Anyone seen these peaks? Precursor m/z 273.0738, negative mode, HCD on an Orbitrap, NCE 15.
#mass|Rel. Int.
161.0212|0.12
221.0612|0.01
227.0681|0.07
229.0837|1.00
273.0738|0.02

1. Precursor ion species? [M-H]-
2. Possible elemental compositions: C8H14ClF3N4O (+0.9 ppm), C10H18Cl2F2N2 (-1.6 ppm), C13H13F3O3 (-2.2 ppm), C10H14N2O7 (+3.6 ppm), C8H16F2N2O4S (+4.3 ppm); 21 CHNOPSFCl formulas within 5 ppm
3. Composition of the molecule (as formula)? C13H13F3O3
4. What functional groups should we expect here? carboxylic acid, benzene ring, trifluoromethyl
5. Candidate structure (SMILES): c1(C2(C(=O)O)CCOCC2)cccc(C(F)(F)F)c1
